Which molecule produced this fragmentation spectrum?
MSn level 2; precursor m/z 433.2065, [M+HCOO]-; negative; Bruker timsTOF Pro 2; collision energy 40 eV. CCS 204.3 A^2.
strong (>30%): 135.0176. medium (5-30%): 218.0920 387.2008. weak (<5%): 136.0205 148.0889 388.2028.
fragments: 387.2008 C18H26F3N4O2-, 218.0920 C9H11F3N3-, 135.0176 C4H2F3N2-
formula: C18H27F3N4O2
rdbe: 6
groups: urea; piperidine; pyrazole; trifluoromethyl
smiles: CC1(C)CC(NC(=O)N2CCC(n3ccc(C(F)(F)F)n3)CC2)C(C)(C)O1
